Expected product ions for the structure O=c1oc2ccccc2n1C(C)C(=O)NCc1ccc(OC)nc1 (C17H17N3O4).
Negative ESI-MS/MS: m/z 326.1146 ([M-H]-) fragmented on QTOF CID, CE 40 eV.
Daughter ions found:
134.0615 999 C8H8NO-
134.0250 285 C7H4NO2-
118.0304 95 C7H4NO-
162.0562 69 C9H8NO2-
107.0381 38 C6H5NO-
132.0452 32 C8H6NO-
108.0459 30 C6H6NO-
191.0822 29 C10H11N2O2-
